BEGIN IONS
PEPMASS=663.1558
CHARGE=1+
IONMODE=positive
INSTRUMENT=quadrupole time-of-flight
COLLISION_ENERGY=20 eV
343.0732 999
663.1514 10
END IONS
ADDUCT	[2M+Na]+
FORMULA	C15H16N2O4S
